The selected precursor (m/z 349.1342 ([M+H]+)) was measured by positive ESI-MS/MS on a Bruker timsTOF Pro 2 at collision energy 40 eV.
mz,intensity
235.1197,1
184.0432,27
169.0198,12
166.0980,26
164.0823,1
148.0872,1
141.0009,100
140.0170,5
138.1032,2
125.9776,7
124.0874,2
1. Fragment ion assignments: 184.0432 C8H10NO2S+, 166.0980 C8H12N3O+, 141.0009 C6H5O2S+, 140.0170 C6H6NOS+
2. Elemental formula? C16H20N4O3S
3. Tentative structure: c1(C2CN(C(=O)c3sccc3OC)CCO2)ccnc(N(C)C)n1
4. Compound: 4-[4-(3-methoxythiophene-2-carbonyl)morpholin-2-yl]-N,N-dimethylpyrimidin-2-amine
